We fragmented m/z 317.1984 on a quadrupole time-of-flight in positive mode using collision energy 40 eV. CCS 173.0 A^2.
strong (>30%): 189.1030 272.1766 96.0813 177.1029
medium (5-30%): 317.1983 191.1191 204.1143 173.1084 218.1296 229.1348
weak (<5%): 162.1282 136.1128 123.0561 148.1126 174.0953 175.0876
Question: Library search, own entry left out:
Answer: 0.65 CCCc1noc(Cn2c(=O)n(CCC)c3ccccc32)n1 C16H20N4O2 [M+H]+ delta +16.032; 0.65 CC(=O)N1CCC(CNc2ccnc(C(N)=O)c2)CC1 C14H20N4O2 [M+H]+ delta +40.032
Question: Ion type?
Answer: [M+H]+
Question: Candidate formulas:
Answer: C17H24N4O2 (+3.8 ppm), C14H28ClF3N2 (+5.7 ppm), C14H28N4O2S (-6.9 ppm), C22H24N2 (-8.9 ppm); 19 CHNOPSFCl formulas within 10 ppm
Question: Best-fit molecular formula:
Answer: C17H24N4O2
Question: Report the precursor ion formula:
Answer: C17H25N4O2+
Question: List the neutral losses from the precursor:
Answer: CH3NO (formamide (or NH3 + CO)) to 272.1766
Question: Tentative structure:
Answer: NC(=O)c1cc(N2CCC(CN3CCCCC3=O)CC2)ccn1
